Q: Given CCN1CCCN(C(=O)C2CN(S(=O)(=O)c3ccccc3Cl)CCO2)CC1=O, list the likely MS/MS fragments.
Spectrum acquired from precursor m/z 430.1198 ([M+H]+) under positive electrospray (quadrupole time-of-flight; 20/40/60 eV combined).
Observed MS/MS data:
mass = [72.0812,84.0448,111.0001,115.1232,143.1184,158.9667,174.9615,218.0042,260.0147,272.0148,345.0685,359.0466,359.0832,373.0992,402.1260,430.1203]
y = [3,15,5,7,24,3,3,2,8,2,3,3,4,2,3,100]
ion = ["C4H10N+","C4H6NO+","C6H4Cl+","C6H15N2+","C7H15N2O+","C6H4ClOS+","C6H4ClO2S+","C8H9ClNO2S+","C10H11ClNO3S+","C11H11ClNO3S+","C14H18ClN2O4S+","C14H16ClN2O5S+","C15H20ClN2O4S+","C16H22ClN2O4S+","C17H25ClN3O4S+","C18H25ClN3O5S+"]
